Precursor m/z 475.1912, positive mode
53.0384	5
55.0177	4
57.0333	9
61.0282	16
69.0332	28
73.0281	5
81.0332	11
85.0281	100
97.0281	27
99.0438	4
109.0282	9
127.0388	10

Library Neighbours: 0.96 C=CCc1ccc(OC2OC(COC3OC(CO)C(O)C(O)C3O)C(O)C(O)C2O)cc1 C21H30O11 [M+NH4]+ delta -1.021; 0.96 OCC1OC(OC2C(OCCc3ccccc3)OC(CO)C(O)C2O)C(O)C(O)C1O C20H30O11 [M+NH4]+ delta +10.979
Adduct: [M+NH4]+
Neutral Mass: 457.1584
Candidate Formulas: C20H27NO11 (-2.3 ppm), C16H29ClFN5O5S (+2.6 ppm), C16H28F5NO6S (+3.6 ppm), C12H27F4N7O3S2 (+4.6 ppm); 118 CHNOPSFCl formulas within 5 ppm
Formula: C20H27NO11
Groups: alcohol, nitrile, glycoside, benzene ring
Smiles: c1cccc(C(C#N)OC2OC(COC3OC(CO)C(O)C(O)C3O)C(O)C(O)C2O)c1
Name: amygdalin
Reported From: Prunus armeniaca, Prunus persica, Prunus domestica, Prunus sibirica and 13 more
Instrument: Orbitrap ID-X
Collision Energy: NCE 60%
